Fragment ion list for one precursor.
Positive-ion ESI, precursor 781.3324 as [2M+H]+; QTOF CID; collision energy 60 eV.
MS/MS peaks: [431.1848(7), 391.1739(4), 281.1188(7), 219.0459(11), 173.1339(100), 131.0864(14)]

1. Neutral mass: 390.1613
2. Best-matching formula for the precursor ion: C40H53N4O8S2+
3. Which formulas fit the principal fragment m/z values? 173.1339 C13H17+, 131.0864 C10H11+
4. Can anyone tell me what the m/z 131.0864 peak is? C10H11+
5. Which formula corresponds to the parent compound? C20H26N2O4S
6. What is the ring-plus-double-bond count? 9
7. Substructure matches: amide, sulfonamide, benzene ring, furan
8. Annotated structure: CC(C)c1ccc2c(c1)C(NC(=O)c1coc(S(=O)(=O)N(C)C)c1)CCC2
9. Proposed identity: 5-(dimethylsulfamoyl)-N-[(1R)-7-(propan-2-yl)-1,2,3,4-tetrahydronaphthalen-1-yl]furan-3-carboxamide
